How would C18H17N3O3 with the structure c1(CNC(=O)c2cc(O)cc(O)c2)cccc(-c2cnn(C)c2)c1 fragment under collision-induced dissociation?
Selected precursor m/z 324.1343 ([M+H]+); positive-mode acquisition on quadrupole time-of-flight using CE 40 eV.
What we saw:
- tall: 171.0922 [C11H11N2+]
- medium: 103.0549, 130.0653, 137.0238 [C7H5O3+], 143.0731, 144.0812, 155.0608 [C10H7N2+], 156.0683 [C10H8N2+]
- short: 117.0702, 127.0544, 154.0656 [C11H8N+], 170.0836 [C11H10N2+]
Ion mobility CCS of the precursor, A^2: 190.6
